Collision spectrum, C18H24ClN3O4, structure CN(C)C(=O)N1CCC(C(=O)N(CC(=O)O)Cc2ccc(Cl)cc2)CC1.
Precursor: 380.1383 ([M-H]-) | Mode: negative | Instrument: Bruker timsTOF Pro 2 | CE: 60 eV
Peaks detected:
97.0662 <26>; 106.0660 <6>; 110.0592 <8>; 111.0009 <14>; 113.0725 <5>; 116.0564 <6>;
125.0154 <100>; 127.0892 <8>; 141.0563 <3>; 150.0118 <4>; 166.0730 <4>; 178.0037 <5>;
178.0079 <3>; 180.0234 <5>; 197.1304 <4>; 198.0332 <20>
Ion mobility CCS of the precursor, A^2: 201.0
